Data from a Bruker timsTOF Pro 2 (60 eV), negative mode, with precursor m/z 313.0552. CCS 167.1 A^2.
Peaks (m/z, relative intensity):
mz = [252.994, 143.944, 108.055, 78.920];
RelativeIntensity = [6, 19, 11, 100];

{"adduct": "[M-H]-", "neutral_mass": "314.0630", "precursor_ion": "C13H18BrN2O2-", "formula": "C13H19BrN2O2", "rdbe": "5", "groups": "amide, piperidine, aryl bromide", "smiles": "CCCOC1CCCN(C(=O)c2cc(Br)c[nH]2)C1"}
